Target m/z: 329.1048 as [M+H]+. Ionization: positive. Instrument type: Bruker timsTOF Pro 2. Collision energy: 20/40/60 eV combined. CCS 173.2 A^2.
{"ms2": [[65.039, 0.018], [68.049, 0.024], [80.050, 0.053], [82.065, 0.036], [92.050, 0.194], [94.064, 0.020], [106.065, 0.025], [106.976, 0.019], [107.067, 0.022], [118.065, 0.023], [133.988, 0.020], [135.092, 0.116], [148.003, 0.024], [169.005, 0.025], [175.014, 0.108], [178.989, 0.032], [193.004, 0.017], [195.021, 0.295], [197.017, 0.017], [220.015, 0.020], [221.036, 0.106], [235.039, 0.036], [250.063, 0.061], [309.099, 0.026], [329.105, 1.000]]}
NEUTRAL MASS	328.0970
PRECURSOR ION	C14H16F3N4S+
FRAGMENTS	250.063 C9H11F3N3S+, 221.036 C8H8F3N2S+, 195.021 C6H6F3N2S+, 175.014 C6H5F2N2S+, 135.092 C8H11N2+, 92.050 C6H6N+, 82.065 C5H8N+, 80.050 C5H6N+
FORMULA	C14H15F3N4S
RDBE	8
GROUPS	tertiary amine, aniline nitrogen, pyridine, piperazine, thiazole, trifluoromethyl
NAME	1-[(pyridin-2-yl)methyl]-4-[4-(trifluoromethyl)-1,3-thiazol-2-yl]piperazine
SMILES	FC(F)(F)c1csc(N2CCN(Cc3ccccn3)CC2)n1
